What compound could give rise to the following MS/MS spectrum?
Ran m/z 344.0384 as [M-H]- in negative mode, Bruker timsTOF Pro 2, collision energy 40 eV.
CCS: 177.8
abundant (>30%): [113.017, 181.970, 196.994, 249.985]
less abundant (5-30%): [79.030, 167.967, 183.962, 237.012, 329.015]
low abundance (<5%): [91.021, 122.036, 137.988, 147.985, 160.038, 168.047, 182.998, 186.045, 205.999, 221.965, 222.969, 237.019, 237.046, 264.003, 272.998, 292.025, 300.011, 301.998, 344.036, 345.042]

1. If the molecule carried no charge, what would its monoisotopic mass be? 345.0451
2. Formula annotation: C15H12ClN5OS
3. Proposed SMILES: S(c1ccc(Cl)cc1NC(=O)c1cnccn1)c1nccn1C
